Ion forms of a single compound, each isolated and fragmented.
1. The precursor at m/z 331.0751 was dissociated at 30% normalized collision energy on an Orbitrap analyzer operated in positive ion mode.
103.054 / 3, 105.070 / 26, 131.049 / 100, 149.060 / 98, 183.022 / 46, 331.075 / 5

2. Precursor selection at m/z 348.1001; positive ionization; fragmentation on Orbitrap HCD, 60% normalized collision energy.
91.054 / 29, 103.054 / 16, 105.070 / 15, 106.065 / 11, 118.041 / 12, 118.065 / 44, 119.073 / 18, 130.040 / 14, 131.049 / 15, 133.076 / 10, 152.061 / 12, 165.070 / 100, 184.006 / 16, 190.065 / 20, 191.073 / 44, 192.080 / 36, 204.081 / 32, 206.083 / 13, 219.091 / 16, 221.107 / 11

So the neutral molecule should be 330.0678 from 331.0751 as [M+H]+; 330.0663 from 348.1001 as [M+NH4]+.
formula: C16H14N2O4S
fragments: from the [M+H]+ precursor, 183.022 C7H7N2O2S+; 149.060 C9H9O2+; 131.049 C9H7O+; 105.070 C8H9+; 103.054 C8H7+
smiles: N#Cc1ccccc1S(=O)(=O)NCCc1cccc(C(=O)O)c1
